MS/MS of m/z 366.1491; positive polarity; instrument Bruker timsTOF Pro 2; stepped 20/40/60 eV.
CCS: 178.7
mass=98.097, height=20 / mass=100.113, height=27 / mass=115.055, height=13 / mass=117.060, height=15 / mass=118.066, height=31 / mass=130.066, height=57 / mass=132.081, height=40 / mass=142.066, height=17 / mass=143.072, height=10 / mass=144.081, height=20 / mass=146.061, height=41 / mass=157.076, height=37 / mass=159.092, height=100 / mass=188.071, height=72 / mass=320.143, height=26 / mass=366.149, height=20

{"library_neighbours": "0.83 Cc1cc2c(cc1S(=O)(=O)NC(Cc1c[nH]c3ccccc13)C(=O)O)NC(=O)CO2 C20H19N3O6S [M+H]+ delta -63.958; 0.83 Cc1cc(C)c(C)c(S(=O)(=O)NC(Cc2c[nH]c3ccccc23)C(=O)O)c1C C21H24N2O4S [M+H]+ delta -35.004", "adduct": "[M+H]+", "neutral_mass": "365.1409", "formula": "C17H23N3O4S", "precursor_ion": "C17H24N3O4S+", "fragments": "320.143 C16H22N3O2S+, 188.071 C11H10NO2+, 159.092 C10H11N2+, 157.076 C10H9N2+, 132.081 C9H10N+, 130.066 C9H8N+, 118.066 C8H8N+, 100.113 C6H14N+", "diagnostic_ions": "159.092 = tryptophan immonium; 130.066 = indolylmethyl (quinolinium)", "smiles": "CC1CCN(S(=O)(=O)NC(Cc2c[nH]c3ccccc23)C(=O)O)CC1"}
